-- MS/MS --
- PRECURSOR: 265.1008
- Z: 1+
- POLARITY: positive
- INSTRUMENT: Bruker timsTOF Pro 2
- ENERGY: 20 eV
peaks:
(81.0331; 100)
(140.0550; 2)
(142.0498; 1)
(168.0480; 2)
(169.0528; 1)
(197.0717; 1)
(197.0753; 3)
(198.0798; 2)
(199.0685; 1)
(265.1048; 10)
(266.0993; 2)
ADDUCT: [M+H]+
NEUTRAL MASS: 264.0932
FORMULA: C13H16N2O2S
FRAGMENTS: 81.0331 C5H5O+
RDBE: 7
SMILES: CCCc1csc(CC(=O)NCc2ccco2)n1
